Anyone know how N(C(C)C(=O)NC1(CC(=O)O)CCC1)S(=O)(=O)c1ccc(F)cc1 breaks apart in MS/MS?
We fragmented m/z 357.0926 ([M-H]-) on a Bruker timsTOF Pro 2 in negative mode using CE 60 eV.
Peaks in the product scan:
intense, above 30% of base peak: 174.003 [C6H5FNO2S-]; 158.992 [C6H4FO2S-]; 110.042; 95.031 [C6H4F-]. moderate, 5-30%: 200.018 [C8H7FNO2S-]. faint, below 5%: 111.025; 79.983 [H2NO2S-].
Collision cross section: 172.4
